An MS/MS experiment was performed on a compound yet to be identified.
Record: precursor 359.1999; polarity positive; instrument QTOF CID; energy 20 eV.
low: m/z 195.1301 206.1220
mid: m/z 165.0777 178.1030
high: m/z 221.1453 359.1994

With [M+H]+ as the ion type, we get M = 359.1999 - 1.0073 = 358.1926.
Taking C18H23FN6O from the 50 candidates at 10 ppm (+2.5 ppm error, RDBE 10).
Main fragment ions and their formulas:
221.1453 C13H18FN2+, loss of C5H6N4O
178.1030 C11H13FN+, loss of C7H11N5O
165.0777 C7H9N4O+, loss of C11H15FN2
Conclusion: 3-amino-N-{1-[5-fluoro-2-(4-methylpiperazin-1-yl)phenyl]ethyl}pyrazine-2-carboxamide, C18H23FN6O, CC(NC(=O)c1nccnc1N)c1cc(F)ccc1N1CCN(C)CC1.
Stereo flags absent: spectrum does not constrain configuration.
